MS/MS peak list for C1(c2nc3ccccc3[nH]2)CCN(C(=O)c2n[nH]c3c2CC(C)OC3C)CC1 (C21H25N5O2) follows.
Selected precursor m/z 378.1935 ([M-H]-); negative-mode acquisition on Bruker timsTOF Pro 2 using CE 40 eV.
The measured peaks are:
# +++ (over 30%)
200.1172 334.1720 378.1976
# ++ (5 to 30%)
171.0916
